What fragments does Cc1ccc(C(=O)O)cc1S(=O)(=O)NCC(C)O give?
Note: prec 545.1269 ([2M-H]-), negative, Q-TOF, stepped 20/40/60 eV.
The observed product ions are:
s over 30%:
170.0285 [C7H8NO2S-] 272.0601 [C11H14NO5S-]
m 5 to 30%:
155.0171 [C7H7O2S-] 228.0704 [C10H14NO3S-]
w up to 5%:
106.0657
CCS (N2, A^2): 218.0
